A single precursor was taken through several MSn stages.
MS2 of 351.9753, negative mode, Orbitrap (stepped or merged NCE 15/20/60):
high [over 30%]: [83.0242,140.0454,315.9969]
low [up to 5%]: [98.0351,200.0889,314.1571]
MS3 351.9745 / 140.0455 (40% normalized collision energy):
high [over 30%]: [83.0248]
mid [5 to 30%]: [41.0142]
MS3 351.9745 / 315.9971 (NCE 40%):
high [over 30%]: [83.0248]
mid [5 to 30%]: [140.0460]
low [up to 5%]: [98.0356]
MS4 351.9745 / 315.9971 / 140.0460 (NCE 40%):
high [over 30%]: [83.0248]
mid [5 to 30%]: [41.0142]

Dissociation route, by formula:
C11H12Cl2N3O2S2-, minus C6H6Cl2S2 gives C5H6N3O2-
C11H12Cl2N3O2S2-, minus ClH gives C11H11ClN3O2S2-, minus C6H5ClS2 gives C5H6N3O2-
adduct: [M+Cl]-
formula: C11H12ClN3O2S2
smiles: CC(=O)NC1=NN(C(C)=O)C(C)(c2ccc(Cl)s2)S1
